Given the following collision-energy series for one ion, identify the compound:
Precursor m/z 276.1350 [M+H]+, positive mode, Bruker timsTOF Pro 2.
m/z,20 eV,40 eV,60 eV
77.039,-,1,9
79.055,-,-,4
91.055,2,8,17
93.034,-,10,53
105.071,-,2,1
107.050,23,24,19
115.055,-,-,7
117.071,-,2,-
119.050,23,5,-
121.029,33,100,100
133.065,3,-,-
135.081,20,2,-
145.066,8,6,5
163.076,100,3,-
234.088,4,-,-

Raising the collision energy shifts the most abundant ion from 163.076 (C10H11O2+) to 121.029 (C7H5O2+).
1. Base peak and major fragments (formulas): 163.076 C10H11O2+, 135.081 C9H11O+, 121.029 C7H5O2+, 119.050 C8H7O+, 107.050 C7H7O+, 93.034 C6H5O+, 91.055 C7H7+
2. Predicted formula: C14H17N3O3
3. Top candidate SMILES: CCCOc1ccccc1C(=O)Nc1nonc1CC
